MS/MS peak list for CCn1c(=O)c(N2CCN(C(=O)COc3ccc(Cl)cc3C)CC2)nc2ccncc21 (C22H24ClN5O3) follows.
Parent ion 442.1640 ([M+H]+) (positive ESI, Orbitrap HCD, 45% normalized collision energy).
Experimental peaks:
{"mz_values": [163.0612,163.0743,164.0817,191.0925,203.0927,204.1005,213.0771,214.0975,215.0928,216.1006,217.1084,229.1084,230.1152,242.1163,258.1350,260.1506,272.1144,286.1306,301.1535,442.1637], "intensity_values": [8.2,3.0,8.2,100.0,35.8,2.2,7.3,2.7,8.4,5.1,16.4,12.3,19.9,3.0,46.3,3.0,53.4,2.1,4.1,13.8]}
